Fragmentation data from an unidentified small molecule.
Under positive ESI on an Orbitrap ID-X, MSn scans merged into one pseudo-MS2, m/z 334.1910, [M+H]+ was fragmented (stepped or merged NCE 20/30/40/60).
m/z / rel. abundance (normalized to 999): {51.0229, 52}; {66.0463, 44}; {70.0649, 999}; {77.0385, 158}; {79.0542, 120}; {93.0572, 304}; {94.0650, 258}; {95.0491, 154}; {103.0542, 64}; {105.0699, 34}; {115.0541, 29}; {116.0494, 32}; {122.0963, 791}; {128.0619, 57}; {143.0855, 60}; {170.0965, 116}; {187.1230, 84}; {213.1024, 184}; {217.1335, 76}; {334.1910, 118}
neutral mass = 333.1841
fragments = 213.1024 C13H13N2O+, 170.0965 C12H12N+, 122.0963 C8H12N+, 94.0650 C6H8N+, 93.0572 C6H7N+, 79.0542 C6H7+, 77.0385 C6H5+, 70.0649 C4H8N+
diagnostic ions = 77.0385 = phenyl; 70.0649 = pyrrolinium (proline/pyrrolidine immonium)
formula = C21H23N3O
groups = nitrile, urea, benzene ring, pyrrolidine
smiles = CCc1ccc(NC(=O)N2CCCC2C(C#N)c2ccccc2)cc1
